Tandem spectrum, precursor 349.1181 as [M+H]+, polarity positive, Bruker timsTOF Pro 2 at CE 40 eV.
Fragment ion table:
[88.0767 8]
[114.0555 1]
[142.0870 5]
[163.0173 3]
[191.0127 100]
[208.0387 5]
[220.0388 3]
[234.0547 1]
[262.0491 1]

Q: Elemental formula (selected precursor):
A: C15H17F4N2O3+
Q: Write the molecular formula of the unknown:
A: C15H16F4N2O3
Q: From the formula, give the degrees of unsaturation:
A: 7
Q: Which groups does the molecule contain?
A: amide, benzene ring, morpholine, trifluoromethyl, aryl fluoride
Q: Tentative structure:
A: O=C(NCCC(=O)N1CCOCC1)c1ccc(F)c(C(F)(F)F)c1
Q: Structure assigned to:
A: 4-fluoro-N-[3-(morpholin-4-yl)-3-oxopropyl]-3-(trifluoromethyl)benzamide
